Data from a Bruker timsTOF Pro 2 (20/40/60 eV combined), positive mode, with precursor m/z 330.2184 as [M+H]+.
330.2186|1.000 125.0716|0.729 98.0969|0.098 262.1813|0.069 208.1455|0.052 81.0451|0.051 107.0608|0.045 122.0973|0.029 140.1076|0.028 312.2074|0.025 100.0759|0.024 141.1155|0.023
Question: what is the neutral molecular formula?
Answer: C19H27N3O2
Question: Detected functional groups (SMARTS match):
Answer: alcohol; tertiary amine; benzene ring; piperidine; pyrazole
Question: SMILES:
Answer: Cc1cccc(C)c1OC1CCN(CC(O)Cn2cccn2)CC1
